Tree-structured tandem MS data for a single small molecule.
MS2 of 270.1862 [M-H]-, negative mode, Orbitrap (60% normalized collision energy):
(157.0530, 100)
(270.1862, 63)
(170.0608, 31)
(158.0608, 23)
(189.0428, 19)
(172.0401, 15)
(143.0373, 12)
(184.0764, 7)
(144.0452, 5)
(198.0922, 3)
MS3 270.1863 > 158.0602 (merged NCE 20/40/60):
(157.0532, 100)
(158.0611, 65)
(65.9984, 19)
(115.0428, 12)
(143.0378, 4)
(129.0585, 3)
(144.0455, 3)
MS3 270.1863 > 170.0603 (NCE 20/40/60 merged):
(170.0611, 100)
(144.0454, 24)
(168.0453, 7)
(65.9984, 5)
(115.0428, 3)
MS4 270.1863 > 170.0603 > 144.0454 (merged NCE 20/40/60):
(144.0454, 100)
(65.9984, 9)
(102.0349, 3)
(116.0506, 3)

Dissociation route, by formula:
C18H24NO- -(C8H16)-> C10H8NO-
C18H24NO- -(C7H16)-> C11H8NO- -(C2H2)-> C9H6NO-
Which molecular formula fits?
C18H25NO
Into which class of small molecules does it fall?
Quinolines and derivatives
Give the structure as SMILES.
CCCCCCCCCc1cc(=O)c2ccccc2[nH]1
Name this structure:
2-Nonylquinolin-4(1h)-One
Anyone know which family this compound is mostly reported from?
Rutaceae
